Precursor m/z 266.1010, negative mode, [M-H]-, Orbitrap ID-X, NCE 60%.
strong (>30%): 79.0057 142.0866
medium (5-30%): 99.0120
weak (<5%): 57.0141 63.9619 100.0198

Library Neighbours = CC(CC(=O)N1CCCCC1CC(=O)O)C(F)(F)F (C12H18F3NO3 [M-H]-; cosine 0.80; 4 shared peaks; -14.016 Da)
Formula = C11H16F3NO3
Smiles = CC1(C(=O)O)CCCN(C(=O)CCC(F)(F)F)C1
